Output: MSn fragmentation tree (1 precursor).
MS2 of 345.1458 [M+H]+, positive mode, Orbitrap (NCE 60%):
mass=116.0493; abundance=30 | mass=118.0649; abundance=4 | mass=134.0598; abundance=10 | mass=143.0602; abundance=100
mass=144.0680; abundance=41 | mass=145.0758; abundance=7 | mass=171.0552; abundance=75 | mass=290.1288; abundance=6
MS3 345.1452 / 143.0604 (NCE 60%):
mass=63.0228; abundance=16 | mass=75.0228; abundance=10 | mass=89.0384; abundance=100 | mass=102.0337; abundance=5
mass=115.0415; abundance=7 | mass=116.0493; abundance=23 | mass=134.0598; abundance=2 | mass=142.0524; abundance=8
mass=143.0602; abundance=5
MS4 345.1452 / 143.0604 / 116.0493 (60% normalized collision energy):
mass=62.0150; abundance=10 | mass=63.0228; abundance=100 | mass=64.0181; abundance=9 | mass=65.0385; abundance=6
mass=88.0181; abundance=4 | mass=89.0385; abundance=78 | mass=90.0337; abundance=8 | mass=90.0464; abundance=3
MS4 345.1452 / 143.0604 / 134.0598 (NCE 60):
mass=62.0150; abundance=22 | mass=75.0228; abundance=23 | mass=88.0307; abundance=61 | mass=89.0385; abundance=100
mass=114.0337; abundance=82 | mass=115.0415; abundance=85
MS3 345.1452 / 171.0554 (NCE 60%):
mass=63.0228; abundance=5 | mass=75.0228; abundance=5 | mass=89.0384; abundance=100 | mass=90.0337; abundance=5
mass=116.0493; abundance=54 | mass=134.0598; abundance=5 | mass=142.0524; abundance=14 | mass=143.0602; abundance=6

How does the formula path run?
C19H17N6O+, minus C10H10N4O gives C9H7N2+, minus CHN gives C8H6N+
C19H17N6O+, minus C9H10N4 gives C10H7N2O+
Formula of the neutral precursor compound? C19H16N6O. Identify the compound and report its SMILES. c1(-n2ccnc2)ccc(C(=O)Nc2cccc(-c3n[nH]c(C)n3)c2)cc1.
